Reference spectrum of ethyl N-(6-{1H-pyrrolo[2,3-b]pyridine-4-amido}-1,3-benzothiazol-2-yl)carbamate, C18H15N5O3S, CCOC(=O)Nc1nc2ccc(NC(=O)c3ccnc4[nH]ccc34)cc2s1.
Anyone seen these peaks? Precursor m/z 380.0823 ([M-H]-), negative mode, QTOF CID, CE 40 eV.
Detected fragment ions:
117.0458 30 C7H5N2-
187.9915 2 C8H2N3OS-
190.0083 13 C8H4N3OS-
190.9912 15 C8H3N2O2S-
215.9869 14 C9H2N3O2S-
247.0618 4
248.0714 6
265.0290 4
279.0327 3
280.0425 3
281.0504 61
291.0355 13 C15H7N4OS-
306.0457 4 C15H8N5OS-
308.0367 12
308.0624 49 C15H10N5OS-
334.0409 100 C16H8N5O2S-
CCS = 198.5
